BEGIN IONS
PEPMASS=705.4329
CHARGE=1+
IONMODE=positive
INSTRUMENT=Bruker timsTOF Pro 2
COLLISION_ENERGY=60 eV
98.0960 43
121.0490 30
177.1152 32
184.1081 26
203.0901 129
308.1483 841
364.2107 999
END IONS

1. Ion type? [2M+Na]+
2. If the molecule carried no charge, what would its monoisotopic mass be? 341.2216
3. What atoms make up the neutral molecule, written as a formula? C19H27N5O
4. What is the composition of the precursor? C38H54N10NaO2+
5. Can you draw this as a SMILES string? CC(C)(C)n1ncnc1CNC(=O)NC1CCCc2ccccc2C1
